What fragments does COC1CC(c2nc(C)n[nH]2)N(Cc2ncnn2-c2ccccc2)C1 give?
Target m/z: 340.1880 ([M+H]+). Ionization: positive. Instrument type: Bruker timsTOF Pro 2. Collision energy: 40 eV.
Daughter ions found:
195.1245 <100>; 86.0606 <41>; 110.0718 <33>; 134.0717 <30>; 163.0981 <27>; 158.0717 <22>; 225.1139 <13>; 112.0760 <9>; 136.0873 <7>; 84.0563 <6>; 146.0716 <6>; 80.0501 <5>; 122.0717 <3>; 131.0606 <3>; 164.0819 <2>; 96.0564 <2>
